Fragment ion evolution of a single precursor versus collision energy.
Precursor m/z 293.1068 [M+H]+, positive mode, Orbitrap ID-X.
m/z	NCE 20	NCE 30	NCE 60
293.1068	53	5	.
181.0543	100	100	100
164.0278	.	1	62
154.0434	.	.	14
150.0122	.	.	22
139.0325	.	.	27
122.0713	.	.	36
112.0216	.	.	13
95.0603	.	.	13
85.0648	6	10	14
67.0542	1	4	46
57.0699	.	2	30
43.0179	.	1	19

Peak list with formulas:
181.0543 C7H9N4S+; 164.0278 C7H6N3S+; 150.0122 C6H4N3S+; 139.0325 C6H7N2S+; 85.0648 C5H9O+; 67.0542 C5H7+; 57.0699 C4H9+; 43.0179 C2H3O+
Proposed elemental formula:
C13H16N4O2S
Q: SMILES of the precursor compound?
Cn1cc(-c2csc(NC(=O)C3CCOCC3)n2)cn1
